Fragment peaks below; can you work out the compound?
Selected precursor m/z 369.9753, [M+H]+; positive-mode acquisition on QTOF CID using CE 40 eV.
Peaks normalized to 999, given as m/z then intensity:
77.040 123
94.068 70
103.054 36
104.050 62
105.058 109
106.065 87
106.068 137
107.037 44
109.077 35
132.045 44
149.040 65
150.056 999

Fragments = 150.056 C8H8NO2+; 106.065 C7H8N+; 105.058 C7H7N+; 104.050 C7H6N+; 77.040 C6H5+
Diagnostic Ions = 77.040 = phenyl
Formula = C14H12BrNO4S
Smiles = Cc1cc(C(=O)O)ccc1NS(=O)(=O)c1cccc(Br)c1
